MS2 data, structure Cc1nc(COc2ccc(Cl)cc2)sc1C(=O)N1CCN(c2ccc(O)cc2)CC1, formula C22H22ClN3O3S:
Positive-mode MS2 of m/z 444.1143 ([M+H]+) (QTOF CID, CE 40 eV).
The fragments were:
[
x=139.009 y=999
x=266.004 y=252 "C12H9ClNO2S+"
x=238.009 y=113 "C11H9ClNOS+"
x=203.041 y=108
x=111.014 y=78 "C5H5NS+"
x=178.110 y=47
]
CCS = 205.1
